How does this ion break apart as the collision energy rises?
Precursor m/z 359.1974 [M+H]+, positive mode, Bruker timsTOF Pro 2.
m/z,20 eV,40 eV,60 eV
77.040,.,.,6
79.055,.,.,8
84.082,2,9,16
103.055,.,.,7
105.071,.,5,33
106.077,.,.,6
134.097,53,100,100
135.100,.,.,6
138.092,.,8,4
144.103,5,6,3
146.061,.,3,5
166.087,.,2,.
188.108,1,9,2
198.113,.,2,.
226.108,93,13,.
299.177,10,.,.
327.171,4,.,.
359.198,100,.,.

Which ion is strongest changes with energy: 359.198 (C20H27N2O4+) at the low end, 134.097 (C9H12N+) at the high end.
{"fragments": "226.108 C11H16NO4+; 134.097 C9H12N+; 105.071 C8H9+; 84.082 C5H10N+", "formula": "C20H26N2O4", "smiles": "c1cc(C)c(C)c(N2CC(C(=O)N3CCCCC3C(=O)OC)CC2=O)c1", "name": "methyl 1-[1-(2,3-dimethylphenyl)-5-oxopyrrolidine-3-carbonyl]piperidine-2-carboxylate"}
